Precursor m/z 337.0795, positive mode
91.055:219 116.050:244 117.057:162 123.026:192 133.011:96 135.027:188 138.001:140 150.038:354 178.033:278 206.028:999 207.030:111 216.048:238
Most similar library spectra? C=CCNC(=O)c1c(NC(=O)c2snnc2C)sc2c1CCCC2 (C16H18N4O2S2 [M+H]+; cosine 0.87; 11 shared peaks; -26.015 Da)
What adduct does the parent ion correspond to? [M+H]+
Which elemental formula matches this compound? C14H16N4O2S2
Anyone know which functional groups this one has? amide, thiophene
Structure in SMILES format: CNC(=O)c1c(NC(=O)c2snnc2C)sc2c1CCCC2
Q: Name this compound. 4-methyl-N-[3-(methylcarbamoyl)-4,5,6,7-tetrahydro-1-benzothiophen-2-yl]-1,2,3-thiadiazole-5-carboxamide
Instrument: Bruker timsTOF Pro 2
CE: 60 eV
CCS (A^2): 180.1
